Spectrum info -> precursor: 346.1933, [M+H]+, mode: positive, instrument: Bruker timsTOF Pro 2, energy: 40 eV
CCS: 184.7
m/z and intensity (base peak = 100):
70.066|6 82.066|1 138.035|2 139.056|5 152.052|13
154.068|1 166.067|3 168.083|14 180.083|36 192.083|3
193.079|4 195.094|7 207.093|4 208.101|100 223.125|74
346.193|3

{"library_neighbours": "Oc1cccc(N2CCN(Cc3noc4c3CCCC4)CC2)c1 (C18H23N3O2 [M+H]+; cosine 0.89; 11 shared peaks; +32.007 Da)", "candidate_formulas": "C19H24FN3O2 (+2.2 ppm), C14H30F2NO4P (-5.9 ppm), C17H32NO2PS (-9.0 ppm), C12H29FN3O5P (+9.1 ppm); 40 CHNOPSFCl formulas within 10 ppm", "formula": "C19H24FN3O2", "precursor_ion": "C19H25FN3O2+", "groups": "methoxy, tertiary amine, aniline nitrogen, benzene ring, piperazine, aryl fluoride", "smiles": "COc1cc(F)ccc1N1CCN(Cc2noc3c2CCCC3)CC1"}
